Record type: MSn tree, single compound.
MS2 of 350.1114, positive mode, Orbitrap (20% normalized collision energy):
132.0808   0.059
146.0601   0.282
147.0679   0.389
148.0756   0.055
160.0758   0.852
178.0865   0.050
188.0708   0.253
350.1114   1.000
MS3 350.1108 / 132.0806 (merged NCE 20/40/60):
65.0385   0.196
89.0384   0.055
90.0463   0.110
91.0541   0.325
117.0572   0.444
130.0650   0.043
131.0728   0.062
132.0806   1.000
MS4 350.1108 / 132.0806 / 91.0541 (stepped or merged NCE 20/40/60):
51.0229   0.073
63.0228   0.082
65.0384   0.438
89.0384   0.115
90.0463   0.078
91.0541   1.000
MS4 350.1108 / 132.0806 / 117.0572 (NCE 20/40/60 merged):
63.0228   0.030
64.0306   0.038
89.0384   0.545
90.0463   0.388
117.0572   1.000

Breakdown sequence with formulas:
C17H15F3N3O2+, minus C8H5F3N2O2 gives C9H10N+, minus C2H3N gives C7H7+
C17H15F3N3O2+, minus C8H5F3N2O2 gives C9H10N+, minus CH3 gives C8H7N+
Question: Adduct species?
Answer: [M+H]+
Question: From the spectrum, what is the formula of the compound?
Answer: C17H14F3N3O2
Question: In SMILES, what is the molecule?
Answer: Cn1ccc2c(OCC(=O)Nc3ccc(C(F)(F)F)nc3)cccc21
Question: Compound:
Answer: EiM08-38345
